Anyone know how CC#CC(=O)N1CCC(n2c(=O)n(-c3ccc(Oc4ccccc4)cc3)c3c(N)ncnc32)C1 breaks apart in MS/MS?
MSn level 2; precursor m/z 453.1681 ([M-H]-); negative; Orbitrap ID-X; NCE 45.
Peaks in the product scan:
150.0417   6% [C5H4N5O-], 219.0989   9% [C9H11N6O-], 241.0593   4% [C11H7N5O2-], 242.0668   6% [C11H8N5O2-], 248.0810   4%, 285.1087   7% [C13H13N6O2-], 291.0876   11%, 311.1253   6% [C15H15N6O2-], 316.0826   13% [C17H10N5O2-], 317.0907   13%, 318.0984   100% [C17H12N5O2-], 377.1359   4% [C19H17N6O3-], 387.1564   39% [C21H19N6O2-].
